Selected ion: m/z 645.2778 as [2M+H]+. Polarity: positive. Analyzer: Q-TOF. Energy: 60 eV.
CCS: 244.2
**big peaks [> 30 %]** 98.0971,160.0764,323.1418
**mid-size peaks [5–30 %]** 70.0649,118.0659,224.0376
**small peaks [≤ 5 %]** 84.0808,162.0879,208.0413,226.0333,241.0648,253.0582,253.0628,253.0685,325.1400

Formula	C16H22N2O3S
Rdbe	7
Smiles	c12cc(S(=O)(=O)N3CCCCCC3)ccc1CCN2C(C)=O
